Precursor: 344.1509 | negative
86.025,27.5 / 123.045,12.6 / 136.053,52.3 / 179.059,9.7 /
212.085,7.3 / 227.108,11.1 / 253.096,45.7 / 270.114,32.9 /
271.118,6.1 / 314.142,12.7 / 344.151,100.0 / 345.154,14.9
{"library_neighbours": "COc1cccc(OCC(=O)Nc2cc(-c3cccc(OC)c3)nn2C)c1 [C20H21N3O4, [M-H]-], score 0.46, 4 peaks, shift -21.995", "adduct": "[M-H]-", "formula": "C19H23NO5", "fragments": "314.142 C18H20NO4-; 270.114 C16H16NO3-; 253.096 C12H15NO5-; 227.108 C15H15O2-; 179.059 C9H9NO3-; 136.053 C8H8O2-; 123.045 C7H7O2-; 86.025 C3H4NO2-", "neutral_losses": "CH2O (formaldehyde) to 314.142", "smiles": "COc1cc(CNC(=O)C(C)(O)CO)ccc1OCc1ccccc1", "instrument": "Bruker timsTOF Pro 2", "collision_energy": "20 eV", "ccs": "191.5"}
